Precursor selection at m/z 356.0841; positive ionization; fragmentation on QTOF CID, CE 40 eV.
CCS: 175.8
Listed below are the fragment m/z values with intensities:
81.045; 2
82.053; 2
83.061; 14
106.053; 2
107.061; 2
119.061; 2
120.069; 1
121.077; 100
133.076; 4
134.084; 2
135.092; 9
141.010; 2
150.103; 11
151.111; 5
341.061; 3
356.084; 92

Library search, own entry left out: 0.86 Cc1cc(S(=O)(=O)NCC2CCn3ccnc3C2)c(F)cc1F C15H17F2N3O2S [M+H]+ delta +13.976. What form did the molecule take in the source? [M+H]+. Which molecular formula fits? C15H18ClN3O3S. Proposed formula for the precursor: C15H19ClN3O3S+. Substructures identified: methoxy, sulfonamide, benzene ring, imidazole, aryl chloride. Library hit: 2-chloro-N-({5H,6H,7H,8H-imidazo[1,2-a]pyridin-7-yl}methyl)-5-methoxybenzene-1-sulfonamide. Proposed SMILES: COc1ccc(Cl)c(S(=O)(=O)NCC2CCn3ccnc3C2)c1.
